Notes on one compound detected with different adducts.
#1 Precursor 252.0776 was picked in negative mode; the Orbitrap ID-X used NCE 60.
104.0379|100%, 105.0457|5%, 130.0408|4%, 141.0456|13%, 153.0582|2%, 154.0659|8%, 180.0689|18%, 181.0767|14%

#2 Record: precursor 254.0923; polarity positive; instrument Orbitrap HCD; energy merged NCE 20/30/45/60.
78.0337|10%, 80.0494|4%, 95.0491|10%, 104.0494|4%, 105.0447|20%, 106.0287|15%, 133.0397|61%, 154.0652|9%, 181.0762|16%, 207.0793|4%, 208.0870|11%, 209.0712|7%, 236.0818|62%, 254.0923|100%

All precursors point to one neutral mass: 253.0849 from 252.0776 as [M-H]-; 253.0850 from 254.0923 as [M+H]+.
Formula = C14H11N3O2
Fragments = from the [M-H]- precursor, 141.0456 C9H5N2-; 130.0408 C7H4N3-
Smiles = O=C(O)c1c[nH]cc1-c1cnn(-c2ccccc2)c1
